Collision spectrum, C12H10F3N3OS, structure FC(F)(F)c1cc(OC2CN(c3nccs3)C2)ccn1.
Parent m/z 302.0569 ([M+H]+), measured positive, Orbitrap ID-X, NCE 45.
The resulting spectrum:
over 30% | 113.0167 / 139.0325
5 to 30% | 86.0058 / 101.0167 / 112.0215 / 129.0117 / 182.0414
up to 5% | 58.9950 / 62.0183 / 95.0603 / 99.0136 / 111.0011 / 127.0326 / 176.0320 / 202.0477 / 302.0576
